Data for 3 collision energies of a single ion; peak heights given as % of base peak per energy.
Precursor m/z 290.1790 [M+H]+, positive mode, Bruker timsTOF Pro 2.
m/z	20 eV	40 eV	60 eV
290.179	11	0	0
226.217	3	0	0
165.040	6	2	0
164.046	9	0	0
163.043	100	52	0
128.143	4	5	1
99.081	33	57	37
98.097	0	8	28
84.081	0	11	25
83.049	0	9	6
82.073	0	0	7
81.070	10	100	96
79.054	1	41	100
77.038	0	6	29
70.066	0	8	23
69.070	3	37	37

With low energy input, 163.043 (C6H11O3S+) is the prominent product ion; with high energy input, 79.054 (C6H7+) is.
1. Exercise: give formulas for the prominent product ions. 163.043 C6H11O3S+, 99.081 C6H11O+, 98.097 C6H12N+, 84.081 C5H10N+, 81.070 C6H9+, 79.054 C6H7+, 77.038 C6H5+, 70.066 C4H8N+
2. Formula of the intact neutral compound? C14H27NO3S
3. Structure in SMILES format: CCC1CCCCCN1S(=O)(=O)CC1CCOCC1
